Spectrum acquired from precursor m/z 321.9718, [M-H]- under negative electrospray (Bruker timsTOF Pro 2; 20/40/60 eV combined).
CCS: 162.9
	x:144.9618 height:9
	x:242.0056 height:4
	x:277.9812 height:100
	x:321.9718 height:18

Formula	C11H11Cl2NO4S
Neutral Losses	CO2 (carbon dioxide) to 277.9812
Smiles	O=C(O)C1CCN(S(=O)(=O)c2c(Cl)cccc2Cl)C1
